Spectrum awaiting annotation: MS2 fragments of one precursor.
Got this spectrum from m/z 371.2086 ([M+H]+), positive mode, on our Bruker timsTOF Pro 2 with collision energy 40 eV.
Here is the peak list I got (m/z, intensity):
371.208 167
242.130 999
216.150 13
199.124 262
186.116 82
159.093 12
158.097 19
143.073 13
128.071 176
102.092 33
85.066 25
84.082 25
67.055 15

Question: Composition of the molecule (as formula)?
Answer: C20H26N4O3
Question: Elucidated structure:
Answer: Cc1cc(C)n(-c2ccc(CCNC(=O)C(=O)N3CCC(CO)C3)cc2)n1
